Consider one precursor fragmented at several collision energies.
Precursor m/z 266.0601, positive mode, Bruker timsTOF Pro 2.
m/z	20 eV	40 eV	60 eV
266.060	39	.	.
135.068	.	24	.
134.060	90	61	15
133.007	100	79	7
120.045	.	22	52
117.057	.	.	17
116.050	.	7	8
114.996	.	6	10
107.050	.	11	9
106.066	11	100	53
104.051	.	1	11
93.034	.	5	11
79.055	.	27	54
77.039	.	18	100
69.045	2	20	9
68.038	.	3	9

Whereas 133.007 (C3H5N2O2S+) is the most intense fragment under gentle conditions, 77.039 (C6H5+) prevails under harsh ones.
adduct: [M+H]+
fragments: 135.068 C8H9NO+; 134.060 C8H8NO+; 133.007 C3H5N2O2S+; 120.045 C7H6NO+; 117.057 C8H7N+; 107.050 C7H7O+; 106.066 C7H8N+; 104.051 C7H6N+
formula: C11H11N3O3S
smiles: O=S(=O)(c1cn[nH]c1)N1CCOc2ccccc21
